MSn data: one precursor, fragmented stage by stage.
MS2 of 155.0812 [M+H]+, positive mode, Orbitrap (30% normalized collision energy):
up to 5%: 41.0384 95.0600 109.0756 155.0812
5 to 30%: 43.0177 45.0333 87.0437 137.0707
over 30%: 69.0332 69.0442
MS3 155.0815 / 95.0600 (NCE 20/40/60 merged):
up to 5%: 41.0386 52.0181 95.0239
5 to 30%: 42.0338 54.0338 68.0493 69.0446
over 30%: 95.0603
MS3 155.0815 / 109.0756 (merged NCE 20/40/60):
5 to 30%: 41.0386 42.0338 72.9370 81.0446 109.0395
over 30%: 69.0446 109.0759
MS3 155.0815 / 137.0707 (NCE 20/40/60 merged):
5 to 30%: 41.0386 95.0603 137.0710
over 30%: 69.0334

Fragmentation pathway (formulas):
C7H11N2O2+, minus C2H4O2 gives C5H7N2+
C7H11N2O2+, minus CH2O2 gives C6H9N2+
C7H11N2O2+, minus H2O gives C7H9N2O+
1. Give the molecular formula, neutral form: C7H10N2O2
2. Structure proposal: CC(CC(=O)O)n1cccn1
3. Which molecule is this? 3-(1H-Pyrazol-1-yl)butanoic acid
